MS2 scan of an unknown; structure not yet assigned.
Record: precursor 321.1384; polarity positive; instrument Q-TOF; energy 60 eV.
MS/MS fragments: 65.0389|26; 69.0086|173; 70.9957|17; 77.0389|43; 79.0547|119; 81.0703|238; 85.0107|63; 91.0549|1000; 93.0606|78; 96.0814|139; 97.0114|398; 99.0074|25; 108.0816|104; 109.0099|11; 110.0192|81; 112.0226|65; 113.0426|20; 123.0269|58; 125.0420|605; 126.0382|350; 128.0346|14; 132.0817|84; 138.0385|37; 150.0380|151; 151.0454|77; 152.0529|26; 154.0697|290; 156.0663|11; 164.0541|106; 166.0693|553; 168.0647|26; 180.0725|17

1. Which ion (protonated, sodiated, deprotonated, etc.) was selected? [M+H]+
2. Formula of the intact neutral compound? C15H20N4O2S
3. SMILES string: N(C)(CC1CCCc2sc(C)nc21)C(=O)Nc1nocc1C
